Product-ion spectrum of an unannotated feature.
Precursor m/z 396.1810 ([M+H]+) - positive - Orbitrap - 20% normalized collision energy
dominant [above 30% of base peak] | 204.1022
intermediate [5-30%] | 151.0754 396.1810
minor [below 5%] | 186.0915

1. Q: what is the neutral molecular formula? C23H25NO5
2. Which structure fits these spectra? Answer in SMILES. COc1ccc(CCC(=O)N2CCCC3(C2)OC(=O)c2ccccc23)c(OC)c1
